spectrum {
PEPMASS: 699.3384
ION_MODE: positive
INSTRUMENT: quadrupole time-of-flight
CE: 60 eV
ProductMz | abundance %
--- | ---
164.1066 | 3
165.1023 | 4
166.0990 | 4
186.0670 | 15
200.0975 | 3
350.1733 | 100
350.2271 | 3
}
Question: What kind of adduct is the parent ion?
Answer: [2M+H]+
Question: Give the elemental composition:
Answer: C18H19N7O
Question: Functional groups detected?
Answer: amide, benzene ring
Question: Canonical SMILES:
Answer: CNc1cc2c(nn1)CCN(C(=O)c1nn(-c3ccccc3)nc1C)C2
